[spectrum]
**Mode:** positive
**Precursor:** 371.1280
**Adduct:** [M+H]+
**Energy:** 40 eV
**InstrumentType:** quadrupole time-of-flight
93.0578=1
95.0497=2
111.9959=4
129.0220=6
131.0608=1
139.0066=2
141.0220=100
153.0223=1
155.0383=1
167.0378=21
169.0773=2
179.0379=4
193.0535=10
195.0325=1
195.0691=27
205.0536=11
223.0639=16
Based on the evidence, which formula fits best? C19H19ClN4O2
Structural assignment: COc1ccccc1-c1noc(C2CCN(c3ccc(Cl)cn3)CC2)n1
